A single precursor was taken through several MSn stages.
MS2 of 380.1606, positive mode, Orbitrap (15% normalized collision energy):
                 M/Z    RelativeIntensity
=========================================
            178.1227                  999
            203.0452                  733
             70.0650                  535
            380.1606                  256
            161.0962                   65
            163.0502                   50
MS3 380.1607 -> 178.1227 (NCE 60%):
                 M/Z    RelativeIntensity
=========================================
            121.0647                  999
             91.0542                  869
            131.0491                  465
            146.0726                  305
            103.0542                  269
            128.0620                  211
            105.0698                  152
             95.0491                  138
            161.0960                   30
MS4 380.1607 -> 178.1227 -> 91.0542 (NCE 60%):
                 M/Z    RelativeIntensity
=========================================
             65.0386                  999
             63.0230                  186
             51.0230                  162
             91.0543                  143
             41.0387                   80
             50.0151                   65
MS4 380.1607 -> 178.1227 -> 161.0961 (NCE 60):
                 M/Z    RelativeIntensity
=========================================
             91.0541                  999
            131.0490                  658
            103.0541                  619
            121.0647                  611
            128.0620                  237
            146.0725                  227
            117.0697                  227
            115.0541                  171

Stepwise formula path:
C21H22N3O4+ -(C10H6N2O3)-> C11H16NO+ -(C4H9NO)-> C7H7+
C21H22N3O4+ -(C10H6N2O3)-> C11H16NO+ -(H3N)-> C11H13O+
{"adduct": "[M+H]+", "formula": "C21H21N3O4", "smiles": "COc1ccc(C2CCCN2C(=O)Cn2c(=O)[nH]c3ccccc3c2=O)cc1"}
